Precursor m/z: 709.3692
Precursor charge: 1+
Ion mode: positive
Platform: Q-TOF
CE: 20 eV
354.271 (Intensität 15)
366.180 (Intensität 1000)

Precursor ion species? [2M+Na]+
So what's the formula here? C19H25N3O3
